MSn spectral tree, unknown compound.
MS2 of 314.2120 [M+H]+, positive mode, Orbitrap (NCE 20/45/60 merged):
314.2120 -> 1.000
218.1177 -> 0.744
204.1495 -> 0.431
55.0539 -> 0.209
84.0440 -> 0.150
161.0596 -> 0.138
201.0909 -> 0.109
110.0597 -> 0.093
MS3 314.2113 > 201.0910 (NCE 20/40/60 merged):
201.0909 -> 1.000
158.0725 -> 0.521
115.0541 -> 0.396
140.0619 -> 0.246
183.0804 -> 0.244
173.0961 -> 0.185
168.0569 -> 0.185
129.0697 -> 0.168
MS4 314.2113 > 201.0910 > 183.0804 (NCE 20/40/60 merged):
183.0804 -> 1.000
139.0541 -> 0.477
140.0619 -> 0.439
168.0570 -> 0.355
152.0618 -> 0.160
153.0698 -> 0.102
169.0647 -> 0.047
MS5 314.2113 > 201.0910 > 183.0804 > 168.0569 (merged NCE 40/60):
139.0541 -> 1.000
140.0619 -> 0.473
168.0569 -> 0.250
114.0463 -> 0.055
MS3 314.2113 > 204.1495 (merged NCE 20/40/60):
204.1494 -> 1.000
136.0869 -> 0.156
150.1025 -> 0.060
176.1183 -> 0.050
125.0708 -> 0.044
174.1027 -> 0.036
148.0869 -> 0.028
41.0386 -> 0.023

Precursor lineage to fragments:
C20H28NO2+ -(C7H15N)-> C13H13O2+ -(H2O)-> C13H11O+ -(CH3)-> C12H8O+
formula	C20H27NO2
smiles	COc1ccc(C2CC(=O)C=C(NC3CCCCCC3)C2)cc1
name	3-(cycloheptylamino)-5-(4-methoxyphenyl)cyclohex-2-en-1-one
